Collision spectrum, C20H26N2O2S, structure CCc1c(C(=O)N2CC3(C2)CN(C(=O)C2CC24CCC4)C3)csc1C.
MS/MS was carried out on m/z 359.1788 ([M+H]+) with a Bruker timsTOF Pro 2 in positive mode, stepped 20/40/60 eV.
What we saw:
strong (>30%): 359.1793 [C20H27N2O2S+] 153.0375 [C8H9OS+]
medium (5-30%): 125.0425 [C7H9S+] 331.1479 [C18H23N2O2S+] 97.0111 [C5H5S+] 91.0547 [C7H7+] 81.0708 [C6H9+] 79.0552 [C6H7+]
CCS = 200.8
